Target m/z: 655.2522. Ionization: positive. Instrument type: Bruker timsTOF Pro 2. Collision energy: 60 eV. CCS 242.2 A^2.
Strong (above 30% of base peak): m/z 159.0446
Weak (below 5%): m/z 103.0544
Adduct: [2M+H]+
Formula: C17H17N3O4
Smiles: Cc1nc(C2COCCN2C(=O)c2c(C)oc3ccccc23)no1
